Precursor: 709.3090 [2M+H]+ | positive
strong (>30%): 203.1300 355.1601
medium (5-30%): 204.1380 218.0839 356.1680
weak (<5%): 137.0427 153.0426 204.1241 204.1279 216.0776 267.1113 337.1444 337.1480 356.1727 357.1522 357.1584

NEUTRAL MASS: 354.1514
FORMULA: C19H22N4OS
GROUPS: amide, pyridine, piperidine, thiophene
SMILES: O=C(CCCc1cccs1)N1CCC(c2nnc3ccccn23)CC1
INSTRUMENT: Bruker timsTOF Pro 2
COLLISION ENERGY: 60 eV
CCS: 260.2
